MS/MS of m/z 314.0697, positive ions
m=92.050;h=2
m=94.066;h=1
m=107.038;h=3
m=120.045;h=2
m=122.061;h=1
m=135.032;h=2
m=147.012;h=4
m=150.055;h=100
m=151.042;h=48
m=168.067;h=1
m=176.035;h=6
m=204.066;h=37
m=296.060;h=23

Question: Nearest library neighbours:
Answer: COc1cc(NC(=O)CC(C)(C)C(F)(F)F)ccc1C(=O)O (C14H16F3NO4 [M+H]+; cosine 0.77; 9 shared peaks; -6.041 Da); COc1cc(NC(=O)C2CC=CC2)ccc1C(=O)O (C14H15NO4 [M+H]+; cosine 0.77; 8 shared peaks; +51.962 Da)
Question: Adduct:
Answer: [M+H]+
Question: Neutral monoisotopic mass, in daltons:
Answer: 313.0620
Question: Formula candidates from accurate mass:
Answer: C9H11F4N5OS (+1.2 ppm), C13H15NO6S (+1.3 ppm), C15H17Cl2NO2 (-3.9 ppm); 65 CHNOPSFCl formulas within 10 ppm
Question: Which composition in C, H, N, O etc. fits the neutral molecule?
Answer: C13H15NO6S
Question: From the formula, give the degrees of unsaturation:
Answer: 7
Question: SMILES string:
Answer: O=C(O)c1ccc(NC(=O)C2CCCS2(=O)=O)cc1OC
Question: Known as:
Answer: 4-(1,1-dioxo-1lambda6-thiolane-2-amido)-2-methoxybenzoic acid
Question: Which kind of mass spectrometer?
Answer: Bruker timsTOF Pro 2
Question: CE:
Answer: 40 eV
Question: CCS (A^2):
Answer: 172.3
